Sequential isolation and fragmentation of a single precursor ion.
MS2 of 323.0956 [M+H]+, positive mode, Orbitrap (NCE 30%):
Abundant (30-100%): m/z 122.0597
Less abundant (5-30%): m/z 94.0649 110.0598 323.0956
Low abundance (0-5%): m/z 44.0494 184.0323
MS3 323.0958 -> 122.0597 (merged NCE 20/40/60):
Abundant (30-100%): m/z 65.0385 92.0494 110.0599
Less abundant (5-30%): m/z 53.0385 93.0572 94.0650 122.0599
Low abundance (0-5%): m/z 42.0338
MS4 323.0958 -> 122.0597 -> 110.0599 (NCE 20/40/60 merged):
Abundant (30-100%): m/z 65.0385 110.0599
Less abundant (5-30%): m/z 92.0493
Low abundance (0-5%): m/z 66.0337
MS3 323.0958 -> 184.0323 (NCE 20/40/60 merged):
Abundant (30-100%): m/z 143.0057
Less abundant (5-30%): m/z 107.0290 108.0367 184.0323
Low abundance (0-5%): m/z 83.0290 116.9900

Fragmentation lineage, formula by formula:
C16H17ClFN2O2+ -(C9H9ClFNO)-> C7H8NO+ -(C)-> C6H8NO+
C16H17ClFN2O2+ -(C7H9NO2)-> C9H8ClFN+
1. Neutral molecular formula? C16H16ClFN2O2
2. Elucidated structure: COc1ncccc1CN(C)C(=O)Cc1c(F)cccc1Cl
3. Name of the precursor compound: 2-(2-CHLORO-6-FLUOROPHENYL)-N-[(2-METHOXYPYRIDIN-3-YL)METHYL]-N-METHYLACETAMIDE
